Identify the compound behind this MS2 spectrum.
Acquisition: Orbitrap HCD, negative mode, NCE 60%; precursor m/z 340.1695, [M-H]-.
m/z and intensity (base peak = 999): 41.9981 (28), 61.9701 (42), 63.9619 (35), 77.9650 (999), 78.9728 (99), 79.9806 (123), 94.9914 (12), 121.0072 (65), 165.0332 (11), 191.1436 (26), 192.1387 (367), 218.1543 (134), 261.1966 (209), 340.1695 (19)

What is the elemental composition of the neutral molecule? C16H27N3O3S. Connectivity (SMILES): CC12CC3CC(C1)CC(C(=O)N1CCN(S(N)(=O)=O)CC1)(C3)C2.
